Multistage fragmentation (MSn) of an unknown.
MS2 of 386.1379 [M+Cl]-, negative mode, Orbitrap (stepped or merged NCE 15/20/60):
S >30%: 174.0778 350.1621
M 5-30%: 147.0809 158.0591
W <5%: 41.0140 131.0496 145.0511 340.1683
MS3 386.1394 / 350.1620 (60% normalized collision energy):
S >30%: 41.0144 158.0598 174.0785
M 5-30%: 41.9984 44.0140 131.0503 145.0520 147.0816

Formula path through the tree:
C19H21ClN5O2-, minus ClH gives C19H20N5O2-
{"formula": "C19H21N5O2", "smiles": "CC(O)(CCc1ccccc1)C(=O)NCc1nc(-c2ccccn2)n[nH]1"}
